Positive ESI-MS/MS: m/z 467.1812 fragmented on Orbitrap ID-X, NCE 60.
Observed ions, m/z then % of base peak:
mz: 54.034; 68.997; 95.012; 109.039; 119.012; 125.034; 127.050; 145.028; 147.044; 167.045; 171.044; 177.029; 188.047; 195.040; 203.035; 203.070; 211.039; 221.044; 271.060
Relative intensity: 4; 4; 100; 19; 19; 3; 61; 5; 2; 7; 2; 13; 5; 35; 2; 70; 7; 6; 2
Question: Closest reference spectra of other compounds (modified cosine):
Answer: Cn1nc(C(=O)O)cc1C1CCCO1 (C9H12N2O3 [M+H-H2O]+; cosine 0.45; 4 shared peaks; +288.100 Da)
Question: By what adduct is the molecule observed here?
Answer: [M+H]+
Question: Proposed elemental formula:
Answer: C25H26N2O7
Question: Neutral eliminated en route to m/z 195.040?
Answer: C17H20O3
Question: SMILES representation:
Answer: COc1cc(C2C(C(=O)c3ccco3)=C(O)C(=O)N2c2cc(C)on2)ccc1OCCC(C)C
